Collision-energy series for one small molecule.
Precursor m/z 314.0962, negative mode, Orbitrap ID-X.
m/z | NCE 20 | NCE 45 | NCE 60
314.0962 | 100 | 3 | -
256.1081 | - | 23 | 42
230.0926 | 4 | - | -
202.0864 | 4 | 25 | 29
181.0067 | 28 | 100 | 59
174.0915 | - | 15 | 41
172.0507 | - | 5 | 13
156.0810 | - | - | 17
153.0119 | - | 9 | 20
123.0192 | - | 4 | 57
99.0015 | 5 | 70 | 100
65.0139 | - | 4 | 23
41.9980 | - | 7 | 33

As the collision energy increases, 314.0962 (C16H16N3O2S-) gives way to 99.0015 (C3H3N2S-) as the dominant ion.
What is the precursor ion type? [M-H]-
Which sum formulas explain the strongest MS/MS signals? 202.0864 C12H12NO2-, 181.0067 C7H5N2O2S-, 174.0915 C11H12NO-, 153.0119 C6H5N2OS-, 123.0192 C5H3N2O2-, 99.0015 C3H3N2S-, 41.9980 CNO-
Elemental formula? C16H17N3O2S
Proposed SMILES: Cc1ccc(N2CC(C(=O)Nc3nccs3)CC2=O)c(C)c1
Which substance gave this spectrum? 1-(2,4-dimethylphenyl)-5-oxo-N-(1,3-thiazol-2-yl)pyrrolidine-3-carboxamide
